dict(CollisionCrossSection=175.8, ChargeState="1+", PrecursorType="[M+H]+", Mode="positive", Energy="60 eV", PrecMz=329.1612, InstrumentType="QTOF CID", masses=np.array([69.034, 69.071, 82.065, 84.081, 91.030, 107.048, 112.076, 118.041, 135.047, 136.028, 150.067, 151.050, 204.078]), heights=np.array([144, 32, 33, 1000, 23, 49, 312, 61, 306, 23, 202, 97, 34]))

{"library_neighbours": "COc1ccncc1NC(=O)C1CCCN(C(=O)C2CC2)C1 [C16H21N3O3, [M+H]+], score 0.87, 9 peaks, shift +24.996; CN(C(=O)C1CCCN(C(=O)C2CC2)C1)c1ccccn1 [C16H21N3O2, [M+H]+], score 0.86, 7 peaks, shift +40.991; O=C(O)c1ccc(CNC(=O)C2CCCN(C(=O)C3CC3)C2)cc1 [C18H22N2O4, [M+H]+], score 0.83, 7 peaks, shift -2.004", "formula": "C17H20N4O3", "fragments": "204.078 C10H10N3O2+; 150.067 C7H8N3O+; 118.041 C6H4N3+; 112.076 C6H10NO+; 107.048 C7H7O+; 84.081 C5H10N+; 82.065 C5H8N+; 69.034 C4H5O+", "smiles": "COc1ccc(-c2noc(C3CCCN(C(=O)C4CC4)C3)n2)cn1"}
